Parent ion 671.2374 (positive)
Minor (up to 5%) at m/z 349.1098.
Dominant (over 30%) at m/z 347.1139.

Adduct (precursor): [2M+Na]+
Monoisotopic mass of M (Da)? 324.1241
Molecular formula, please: C16H21ClN2O3
Give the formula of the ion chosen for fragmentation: C32H42Cl2N4NaO6+
Instrument: Bruker timsTOF Pro 2
Energy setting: 60 eV
Collision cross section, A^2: 234.6
